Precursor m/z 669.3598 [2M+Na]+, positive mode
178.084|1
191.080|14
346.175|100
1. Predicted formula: C16H25N3O4
2. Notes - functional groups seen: carboxylic acid, amide, pyrazole
3. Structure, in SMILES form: CC(C)c1cc(C(=O)N(CCC(=O)O)C2CCOCC2)nn1C
4. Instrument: Bruker timsTOF Pro 2
5. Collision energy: 40 eV
6. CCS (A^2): 259.5
